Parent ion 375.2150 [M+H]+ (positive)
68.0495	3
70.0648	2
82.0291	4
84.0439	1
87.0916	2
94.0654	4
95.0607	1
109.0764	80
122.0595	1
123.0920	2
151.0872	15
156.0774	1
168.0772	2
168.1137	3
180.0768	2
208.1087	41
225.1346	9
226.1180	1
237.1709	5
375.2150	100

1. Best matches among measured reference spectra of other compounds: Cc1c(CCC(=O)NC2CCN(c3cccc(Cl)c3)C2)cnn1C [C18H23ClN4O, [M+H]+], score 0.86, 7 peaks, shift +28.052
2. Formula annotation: C18H26N6O3
3. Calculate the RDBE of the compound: 9
4. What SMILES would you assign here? Cc1nn(C)cc1CCC(=O)NC1CCN(c2cc(=O)n(C)c(=O)n2C)C1
5. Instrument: Bruker timsTOF Pro 2
6. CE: stepped 20/40/60 eV
7. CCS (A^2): 182.3
